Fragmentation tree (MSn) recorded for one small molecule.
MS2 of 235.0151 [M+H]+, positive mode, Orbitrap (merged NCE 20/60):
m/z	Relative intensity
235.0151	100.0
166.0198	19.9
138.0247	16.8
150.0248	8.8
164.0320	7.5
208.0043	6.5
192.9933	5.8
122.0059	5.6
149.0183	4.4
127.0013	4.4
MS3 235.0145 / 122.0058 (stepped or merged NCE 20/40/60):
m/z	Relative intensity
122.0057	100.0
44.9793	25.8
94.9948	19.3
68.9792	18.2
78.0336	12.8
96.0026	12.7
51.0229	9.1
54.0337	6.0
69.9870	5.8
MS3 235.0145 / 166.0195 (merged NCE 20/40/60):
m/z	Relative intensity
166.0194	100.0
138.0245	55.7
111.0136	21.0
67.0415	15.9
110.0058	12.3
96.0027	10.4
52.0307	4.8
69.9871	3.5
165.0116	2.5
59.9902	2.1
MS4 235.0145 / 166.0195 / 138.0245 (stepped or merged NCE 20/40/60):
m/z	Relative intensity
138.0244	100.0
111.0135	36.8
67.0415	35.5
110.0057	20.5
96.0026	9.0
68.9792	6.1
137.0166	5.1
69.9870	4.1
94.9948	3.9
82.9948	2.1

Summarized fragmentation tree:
C8H6F3N2OS+, minus C2H2F3NO gives C6H4NS+
C8H6F3N2OS+, minus CF3 gives C7H6N2OS+, minus CO gives C6H6N2S+
{"formula": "C8H5F3N2OS", "name": "riluzole", "smiles": "FC(F)(F)Oc1ccc2nc(N)sc2c1"}
